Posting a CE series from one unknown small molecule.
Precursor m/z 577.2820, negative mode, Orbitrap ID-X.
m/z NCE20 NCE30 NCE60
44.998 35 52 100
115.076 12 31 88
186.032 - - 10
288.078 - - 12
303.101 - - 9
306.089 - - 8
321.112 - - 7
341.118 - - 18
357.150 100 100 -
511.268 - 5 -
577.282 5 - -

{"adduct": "[M+HCOO]-", "formula": "C30H41FO7", "class": "Steroids and steroid derivatives / Pregnane steroids", "smiles": "C1CC2C3CC4OC(C)(C)OC4(C(=O)COC(=O)CC(C)(C)C)C3(C)CC(O)C2(F)C2(C)C=CC(=O)C=C12", "name": "Triamcinolone hexacetonide"}
